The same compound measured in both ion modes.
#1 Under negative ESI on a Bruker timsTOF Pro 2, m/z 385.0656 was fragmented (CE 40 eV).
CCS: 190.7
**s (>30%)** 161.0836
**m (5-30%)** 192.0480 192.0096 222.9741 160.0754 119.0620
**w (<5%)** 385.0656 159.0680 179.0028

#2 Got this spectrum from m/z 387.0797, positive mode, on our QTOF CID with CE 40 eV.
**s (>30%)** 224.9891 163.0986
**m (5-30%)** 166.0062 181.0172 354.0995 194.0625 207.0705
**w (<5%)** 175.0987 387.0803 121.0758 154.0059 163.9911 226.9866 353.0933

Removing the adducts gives 386.0729 from 385.0656 as [M-H]-, 386.0724 from 387.0797 as [M+H]+.
Question: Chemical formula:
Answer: C17H15ClN6OS
Question: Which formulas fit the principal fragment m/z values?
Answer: from the [M+H]+ precursor, 224.9891 C9H6ClN2OS+, 207.0705 C9H11N4S+, 163.0986 C8H11N4+
Question: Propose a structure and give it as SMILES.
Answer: Cc1nc2nc(SCc3nc4ccc(Cl)cc4c(=O)[nH]3)nn2c(C)c1C
